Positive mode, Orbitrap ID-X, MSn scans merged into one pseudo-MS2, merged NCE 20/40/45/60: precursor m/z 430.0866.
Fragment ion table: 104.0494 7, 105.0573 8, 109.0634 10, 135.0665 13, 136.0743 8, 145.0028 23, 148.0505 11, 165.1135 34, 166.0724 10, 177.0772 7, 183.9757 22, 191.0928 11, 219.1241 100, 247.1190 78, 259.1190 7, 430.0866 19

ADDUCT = [M+H]+
FORMULA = C19H20BrN5O2
FRAGMENTS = 247.1190 C12H15N4O2+, 219.1241 C11H15N4O+, 183.9757 C7H7BrN+, 165.1135 C8H13N4+, 135.0665 C6H7N4+
SMILES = c1c(Br)cccc1N1CC(C(=O)Nc2cncnc2N2CCCC2)CC1=O
NAME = 1-(3-bromophenyl)-5-oxo-N-[4-(pyrrolidin-1-yl)pyrimidin-5-yl]pyrrolidine-3-carboxamide
